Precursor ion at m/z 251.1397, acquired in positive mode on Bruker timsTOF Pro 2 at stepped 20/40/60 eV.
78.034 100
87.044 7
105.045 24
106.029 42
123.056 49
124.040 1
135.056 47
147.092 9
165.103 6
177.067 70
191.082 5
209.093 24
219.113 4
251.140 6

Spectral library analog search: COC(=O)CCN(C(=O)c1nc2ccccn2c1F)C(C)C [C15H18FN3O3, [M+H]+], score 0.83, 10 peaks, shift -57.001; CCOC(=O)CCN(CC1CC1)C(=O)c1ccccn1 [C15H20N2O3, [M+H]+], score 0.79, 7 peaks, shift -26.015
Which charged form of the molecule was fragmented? [M+H]+
Which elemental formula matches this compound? C13H18N2O3
Losses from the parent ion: C3H6 (propene) to 209.093
Deduced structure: COC(=O)CCN(C(=O)c1ccccn1)C(C)C
